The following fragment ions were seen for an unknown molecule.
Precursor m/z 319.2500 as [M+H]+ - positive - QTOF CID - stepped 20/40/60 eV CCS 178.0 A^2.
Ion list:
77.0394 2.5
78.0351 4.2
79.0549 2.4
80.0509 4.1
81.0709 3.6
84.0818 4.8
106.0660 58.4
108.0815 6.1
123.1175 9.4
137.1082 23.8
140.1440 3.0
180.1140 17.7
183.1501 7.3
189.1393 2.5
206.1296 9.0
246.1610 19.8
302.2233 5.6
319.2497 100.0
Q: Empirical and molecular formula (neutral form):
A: C18H30N4O
Q: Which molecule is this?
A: 1-methyl-1-[1-(pyridin-3-yl)ethyl]-3-(2,2,6,6-tetramethylpiperidin-4-yl)urea
Q: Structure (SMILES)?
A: CC(c1cccnc1)N(C)C(=O)NC1CC(C)(C)NC(C)(C)C1
